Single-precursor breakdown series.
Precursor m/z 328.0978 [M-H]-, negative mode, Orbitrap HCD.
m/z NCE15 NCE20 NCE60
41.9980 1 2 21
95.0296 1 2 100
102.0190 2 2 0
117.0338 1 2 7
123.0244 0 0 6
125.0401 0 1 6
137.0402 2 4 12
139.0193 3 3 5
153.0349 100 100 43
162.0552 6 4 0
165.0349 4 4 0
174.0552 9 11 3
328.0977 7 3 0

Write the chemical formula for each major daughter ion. 174.0552 C10H8NO2-; 95.0296 C6H4F-; 41.9980 CNO-. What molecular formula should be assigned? C18H16FNO4. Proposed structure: O=C(Cc1ccccc1)NCC(=O)OCC(=O)c1ccc(F)cc1. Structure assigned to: 2-(4-fluorophenyl)-2-oxoethyl [(phenylacetyl)amino]acetate.
